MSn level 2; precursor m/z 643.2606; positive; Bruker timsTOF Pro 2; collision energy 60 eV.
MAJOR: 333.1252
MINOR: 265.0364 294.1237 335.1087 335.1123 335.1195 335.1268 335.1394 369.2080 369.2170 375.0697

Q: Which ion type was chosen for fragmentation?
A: [2M+Na]+
Q: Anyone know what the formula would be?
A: C15H22N2O3S
